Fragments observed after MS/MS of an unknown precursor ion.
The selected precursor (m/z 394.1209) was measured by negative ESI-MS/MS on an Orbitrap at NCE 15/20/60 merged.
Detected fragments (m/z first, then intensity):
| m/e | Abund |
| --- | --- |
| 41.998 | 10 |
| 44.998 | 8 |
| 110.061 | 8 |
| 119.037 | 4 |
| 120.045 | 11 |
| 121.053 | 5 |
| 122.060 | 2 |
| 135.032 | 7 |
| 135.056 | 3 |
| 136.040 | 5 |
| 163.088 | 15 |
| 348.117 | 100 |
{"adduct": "[M+HCOO]-", "formula": "C17H17F2N3O3", "smiles": "CC(C(=O)Nc1cccc(OC(F)F)c1)n1nc2c(cc1=O)CCC2"}
